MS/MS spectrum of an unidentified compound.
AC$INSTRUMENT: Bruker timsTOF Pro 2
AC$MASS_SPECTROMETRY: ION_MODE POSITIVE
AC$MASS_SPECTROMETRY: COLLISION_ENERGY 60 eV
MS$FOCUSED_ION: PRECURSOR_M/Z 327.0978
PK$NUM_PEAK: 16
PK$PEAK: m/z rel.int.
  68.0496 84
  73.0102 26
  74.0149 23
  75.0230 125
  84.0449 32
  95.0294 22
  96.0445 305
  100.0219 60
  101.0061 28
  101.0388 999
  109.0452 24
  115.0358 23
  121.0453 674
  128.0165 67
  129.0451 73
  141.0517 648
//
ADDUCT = [M+H]+
NEUTRAL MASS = 326.0901
PRECURSOR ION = C15H17F2N2O2S+
FRAGMENTS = 141.0517 C8H7F2+; 128.0165 C5H6NOS+; 121.0453 C8H6F+; 101.0388 C8H5+; 100.0219 C4H6NS+; 96.0445 C5H6NO+; 75.0230 C6H3+; 68.0496 C4H6N+
DIAGNOSTIC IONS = 109.0452 = fluorobenzyl
FORMULA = C15H16F2N2O2S
RDBE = 8
GROUPS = amide; thioether; benzene ring; aryl fluoride
SMILES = Cc1cc(CSCC(=O)NCCc2c(F)cccc2F)on1
